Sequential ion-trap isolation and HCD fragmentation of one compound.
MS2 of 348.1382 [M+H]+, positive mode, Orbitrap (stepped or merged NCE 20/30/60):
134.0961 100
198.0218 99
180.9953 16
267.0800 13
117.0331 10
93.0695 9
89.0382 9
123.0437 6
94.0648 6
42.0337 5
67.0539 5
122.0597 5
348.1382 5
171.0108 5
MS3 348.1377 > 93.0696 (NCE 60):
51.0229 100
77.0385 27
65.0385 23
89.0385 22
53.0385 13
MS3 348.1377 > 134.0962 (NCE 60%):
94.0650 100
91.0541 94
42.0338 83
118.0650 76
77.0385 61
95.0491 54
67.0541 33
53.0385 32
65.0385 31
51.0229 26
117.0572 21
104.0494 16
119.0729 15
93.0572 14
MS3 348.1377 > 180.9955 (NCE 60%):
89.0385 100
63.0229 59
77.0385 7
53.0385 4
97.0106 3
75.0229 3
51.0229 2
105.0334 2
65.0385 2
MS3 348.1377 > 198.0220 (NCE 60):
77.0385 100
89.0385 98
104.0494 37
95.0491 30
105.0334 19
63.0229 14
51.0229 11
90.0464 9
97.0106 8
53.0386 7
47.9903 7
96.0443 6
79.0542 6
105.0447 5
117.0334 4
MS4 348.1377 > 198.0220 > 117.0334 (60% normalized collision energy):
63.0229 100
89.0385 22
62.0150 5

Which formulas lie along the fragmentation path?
C17H22N3O3S+ -(C10H13N3O3S)-> C7H9+
C17H22N3O3S+ -(C8H10N2O3S)-> C9H12N+
C17H22N3O3S+ -(C9H17N3)-> C8H5O3S+
C17H22N3O3S+ -(C9H14N2)-> C8H8NO3S+ -(H3NO2S)-> C8H5O+
Question: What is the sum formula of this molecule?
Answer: C17H21N3O3S
Question: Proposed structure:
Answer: Cc1c(C(=O)N2CCCC2c2cccn2C)cccc1S(N)(=O)=O
